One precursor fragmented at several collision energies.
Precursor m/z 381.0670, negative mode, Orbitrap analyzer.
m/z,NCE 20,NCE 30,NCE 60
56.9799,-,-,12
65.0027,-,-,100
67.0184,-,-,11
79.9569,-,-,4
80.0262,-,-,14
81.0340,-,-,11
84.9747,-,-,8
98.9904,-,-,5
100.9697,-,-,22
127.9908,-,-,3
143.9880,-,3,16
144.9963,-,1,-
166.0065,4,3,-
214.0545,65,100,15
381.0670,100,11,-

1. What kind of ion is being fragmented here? [M-H]-
2. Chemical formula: C17H19ClN2O4S
3. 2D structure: Cc1ccc(Cl)cc1NC(=O)c1cc(S(=O)(=O)N2CCCC2)c(C)o1
